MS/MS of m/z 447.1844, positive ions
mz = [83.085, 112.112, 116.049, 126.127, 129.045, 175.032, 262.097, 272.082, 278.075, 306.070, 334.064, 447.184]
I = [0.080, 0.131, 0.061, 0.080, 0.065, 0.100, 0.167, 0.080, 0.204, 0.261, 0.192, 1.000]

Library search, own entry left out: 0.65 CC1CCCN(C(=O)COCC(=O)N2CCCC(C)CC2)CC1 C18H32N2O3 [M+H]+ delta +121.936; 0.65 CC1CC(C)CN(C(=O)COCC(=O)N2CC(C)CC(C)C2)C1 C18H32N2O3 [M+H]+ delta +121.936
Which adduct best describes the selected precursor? [M+H]+
What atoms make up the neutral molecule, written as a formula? C25H26N4O2S
Fragment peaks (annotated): 334.064 C18H12N3O2S+, 306.070 C17H12N3OS+, 278.075 C16H12N3S+
Unsaturation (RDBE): 15
Functional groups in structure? amide; lactam; thioether; benzene ring
Proposed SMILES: C1CCC(N(C)C(=O)CSC2=Nc3ccccc3C3=NC(c4ccccc4)C(=O)N23)CC1
Best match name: N-cyclohexyl-N-methyl-2-({3-oxo-2-phenyl-2H,3H-imidazo[1,2-c]quinazolin-5-yl}sulfanyl)acetamide
Which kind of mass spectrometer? Orbitrap ID-X, MSn scans merged into one pseudo-MS2
CE: stepped or merged NCE 20/40/45/60
